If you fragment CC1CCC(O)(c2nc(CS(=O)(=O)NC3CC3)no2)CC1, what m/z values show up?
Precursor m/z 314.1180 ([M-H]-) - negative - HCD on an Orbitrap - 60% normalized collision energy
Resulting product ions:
STRONG (> 30 %): m/z 41.9981, 63.9619 [O2S-]
MEDIUM (5–30 %): m/z 41.0141 [CHN2-], 102.9729 [C2HNO2S-], 67.0297 [C3H3N2-], 40.0188 [C2H2N-], 103.9807 [C2H2NO2S-]
WEAK (≤ 5 %): m/z 110.0355
